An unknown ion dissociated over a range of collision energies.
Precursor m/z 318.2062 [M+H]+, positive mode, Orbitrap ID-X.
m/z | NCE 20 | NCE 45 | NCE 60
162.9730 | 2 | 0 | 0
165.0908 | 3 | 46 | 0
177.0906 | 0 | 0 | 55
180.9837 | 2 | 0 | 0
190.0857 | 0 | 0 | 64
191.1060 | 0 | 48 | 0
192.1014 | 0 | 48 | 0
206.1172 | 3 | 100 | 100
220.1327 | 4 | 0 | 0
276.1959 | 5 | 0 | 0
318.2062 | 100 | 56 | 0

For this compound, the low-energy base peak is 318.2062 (C19H28NO3+) and the high-energy base peak is 206.1172 (C12H16NO2+).
{"formula": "C19H27NO3", "smiles": "COc1cc2c(cc1OC)C1C(CC(C)C)C(=O)CCN1CC2"}
